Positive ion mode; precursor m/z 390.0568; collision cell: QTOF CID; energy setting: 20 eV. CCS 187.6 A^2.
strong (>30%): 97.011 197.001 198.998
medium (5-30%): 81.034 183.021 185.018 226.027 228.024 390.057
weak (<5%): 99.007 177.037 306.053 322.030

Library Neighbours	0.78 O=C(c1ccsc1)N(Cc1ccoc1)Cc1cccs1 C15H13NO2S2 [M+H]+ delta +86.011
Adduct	[M+H]+
Formula	C19H16ClNO4S
Smiles	O=C(c1cc(Cl)c2c(c1)OCCO2)N(Cc1ccco1)Cc1cccs1
Name	8-chloro-N-[(furan-2-yl)methyl]-N-[(thiophen-2-yl)methyl]-2,3-dihydro-1,4-benzodioxine-6-carboxamide
